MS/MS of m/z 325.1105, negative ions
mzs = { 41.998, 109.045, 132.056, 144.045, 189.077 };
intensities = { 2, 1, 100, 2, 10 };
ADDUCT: [M-H]-
CANDIDATE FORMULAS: C13H20F2O7 (+0.2 ppm), C17H15FN4O2 (-0.4 ppm), C8H17F2N8O2P (-0.7 ppm), C9H19FN6O4S (+1.6 ppm), C20H14N4O (+3.1 ppm); 29 CHNOPSFCl formulas within 5 ppm
FORMULA: C17H15FN4O2
RDBE: 12
GROUPS: amide, benzene ring, imidazole, aryl fluoride
SMILES: O=C(Cc1ccccc1F)NCC(=O)Nc1nc2ccccc2[nH]1
NAME: N-{[(1H-1,3-BENZODIAZOL-2-YL)CARBAMOYL]METHYL}-2-(2-FLUOROPHENYL)ACETAMIDE
INSTRUMENT: Orbitrap ID-X
COLLISION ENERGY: 60% (normalized)
